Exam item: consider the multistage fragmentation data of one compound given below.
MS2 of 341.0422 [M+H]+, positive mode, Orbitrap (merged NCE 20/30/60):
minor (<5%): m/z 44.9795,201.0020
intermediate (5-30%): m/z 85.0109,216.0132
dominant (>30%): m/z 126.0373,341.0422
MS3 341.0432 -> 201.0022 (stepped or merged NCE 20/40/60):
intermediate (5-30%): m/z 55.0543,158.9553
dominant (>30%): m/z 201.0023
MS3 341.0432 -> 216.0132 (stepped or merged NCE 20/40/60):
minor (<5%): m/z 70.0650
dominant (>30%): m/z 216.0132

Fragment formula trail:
C13H18BrN4S+ -(C6H8N2S)-> C7H10BrN2+
C13H18BrN4S+ -(C6H7NS)-> C7H11BrN3+
Q: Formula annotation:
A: C13H17BrN4S
Q: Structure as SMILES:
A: c1(Br)cnn(CC2CN(Cc3sc(C)nc3C)C2)c1
